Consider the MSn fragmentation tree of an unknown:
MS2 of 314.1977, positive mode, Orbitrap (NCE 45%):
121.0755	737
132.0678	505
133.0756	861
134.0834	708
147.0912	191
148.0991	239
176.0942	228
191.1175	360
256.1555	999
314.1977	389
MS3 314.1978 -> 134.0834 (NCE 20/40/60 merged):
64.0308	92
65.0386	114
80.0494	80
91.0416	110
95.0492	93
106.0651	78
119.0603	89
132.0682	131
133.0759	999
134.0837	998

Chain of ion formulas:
C17H24N5O+ -(C9H14N3O)-> C8H10N2+
Adduct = [M+H]+
Formula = C17H23N5O
Smiles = Cc1cnc(NCc2ccnc(N3CCOC(C)C3)c2)nc1C
